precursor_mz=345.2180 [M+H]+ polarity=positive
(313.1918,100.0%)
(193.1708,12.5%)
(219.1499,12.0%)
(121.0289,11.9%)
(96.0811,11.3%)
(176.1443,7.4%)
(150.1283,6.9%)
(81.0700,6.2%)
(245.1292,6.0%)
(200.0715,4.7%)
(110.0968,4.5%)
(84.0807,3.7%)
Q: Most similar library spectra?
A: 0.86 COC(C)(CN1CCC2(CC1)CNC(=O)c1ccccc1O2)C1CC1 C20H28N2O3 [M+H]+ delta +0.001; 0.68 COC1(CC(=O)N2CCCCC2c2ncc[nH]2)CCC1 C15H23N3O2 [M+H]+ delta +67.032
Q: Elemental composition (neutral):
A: C20H28N2O3
Q: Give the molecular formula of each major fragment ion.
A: 313.1918 C19H25N2O2+; 219.1499 C13H19N2O+; 193.1708 C12H21N2+
Q: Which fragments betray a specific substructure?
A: 84.0807 = tetrahydropyridinium (piperidine type)
Q: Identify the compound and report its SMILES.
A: COC1(CN2CCC3(CC2)CNC(=O)c2ccccc2O3)CCCC1
Q: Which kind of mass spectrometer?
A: Bruker timsTOF Pro 2
Q: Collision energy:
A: 40 eV
Q: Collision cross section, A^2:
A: 188.3
